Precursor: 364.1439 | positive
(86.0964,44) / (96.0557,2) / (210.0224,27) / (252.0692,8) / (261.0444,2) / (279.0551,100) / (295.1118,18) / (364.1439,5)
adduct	[M+H]+
neutral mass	363.1365
candidate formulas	C16H21N5O3S (+0.3 ppm), C17H27Cl2NO3 (-0.5 ppm), C11H24F2N3O6P (-1.3 ppm), C14H26N3O4PS (-4.2 ppm); 45 CHNOPSFCl formulas within 5 ppm
formula	C16H21N5O3S
fragments	279.0551 C11H11N4O3S+; 210.0224 C9H8NO3S+; 86.0964 C5H12N+
smiles	C1CCN(S(=O)(=O)c2ccccc2C(=O)NCCn2cncn2)CC1
instrument	Orbitrap ID-X
collision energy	NCE 20
